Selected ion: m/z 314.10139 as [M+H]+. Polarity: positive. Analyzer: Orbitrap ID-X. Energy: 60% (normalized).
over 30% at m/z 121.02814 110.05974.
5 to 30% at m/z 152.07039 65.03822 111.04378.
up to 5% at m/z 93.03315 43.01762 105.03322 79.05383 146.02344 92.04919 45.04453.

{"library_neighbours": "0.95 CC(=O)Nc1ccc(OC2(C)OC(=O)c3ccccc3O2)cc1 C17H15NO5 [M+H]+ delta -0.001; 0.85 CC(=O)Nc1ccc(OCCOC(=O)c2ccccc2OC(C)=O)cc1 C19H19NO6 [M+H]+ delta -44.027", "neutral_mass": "313.0950", "formula": "C17H15NO5", "precursor_ion": "C17H16NO5+", "diagnostic_ions": "105.03322 = benzoyl", "smiles": "CC(=O)Nc1ccc(OC(=O)c2ccccc2OC(C)=O)cc1", "name": "Benorilate"}
